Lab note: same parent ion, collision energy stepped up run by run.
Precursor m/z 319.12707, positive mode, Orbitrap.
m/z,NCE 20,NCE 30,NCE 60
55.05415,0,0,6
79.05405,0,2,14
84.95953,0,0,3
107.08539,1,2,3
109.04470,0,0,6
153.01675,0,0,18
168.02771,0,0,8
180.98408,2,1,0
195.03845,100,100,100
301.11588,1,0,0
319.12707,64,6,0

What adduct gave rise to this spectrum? [M+H]+
Assigned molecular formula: C17H19FN2OS
Molecular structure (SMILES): O=C(CCC1CCCC1)Nc1nc(-c2ccc(F)cc2)cs1
